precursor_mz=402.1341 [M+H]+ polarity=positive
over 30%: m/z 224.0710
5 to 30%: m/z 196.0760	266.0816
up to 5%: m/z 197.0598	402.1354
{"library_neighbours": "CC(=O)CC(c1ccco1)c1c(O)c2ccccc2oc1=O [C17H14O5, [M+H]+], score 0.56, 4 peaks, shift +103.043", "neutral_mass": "401.1263", "formula": "C24H19NO5", "smiles": "CC(=O)Oc1ccc(C2(c3ccc(OC(C)=O)cc3)C(=O)Nc3ccccc32)cc1", "name": "Oxyphenisatin acetate", "instrument": "Orbitrap ID-X", "collision_energy": "stepped or merged NCE 15/20/60"}
